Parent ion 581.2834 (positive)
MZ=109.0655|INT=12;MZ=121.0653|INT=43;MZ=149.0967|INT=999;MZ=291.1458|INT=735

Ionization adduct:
[2M+H]+
Which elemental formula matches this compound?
C14H18N4O3
List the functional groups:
amide, methoxy, benzene ring
Elucidated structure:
COc1ccc(C(C)(C)C(=O)NCc2n[nH]c(=O)[nH]2)cc1
Instrument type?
Bruker timsTOF Pro 2
Which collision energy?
20/40/60 eV combined
Collision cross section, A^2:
231.9
